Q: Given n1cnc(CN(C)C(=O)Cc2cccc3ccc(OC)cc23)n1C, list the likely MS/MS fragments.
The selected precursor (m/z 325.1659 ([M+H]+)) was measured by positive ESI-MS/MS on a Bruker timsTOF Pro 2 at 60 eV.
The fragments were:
masses <- c(84.057, 115.055, 127.054, 128.063, 141.071, 156.058, 171.081)
heights <- c(66, 6, 3, 100, 10, 28, 88)
